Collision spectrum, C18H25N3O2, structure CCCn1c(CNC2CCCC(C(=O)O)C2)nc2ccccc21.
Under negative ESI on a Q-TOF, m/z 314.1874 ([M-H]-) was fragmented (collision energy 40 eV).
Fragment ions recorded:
[117.046]=100;[154.088]=19;[254.130]=14;[131.062]=6;[159.093]=2;[314.187]=2;[144.058]=2.
Ion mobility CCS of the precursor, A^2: 178.7
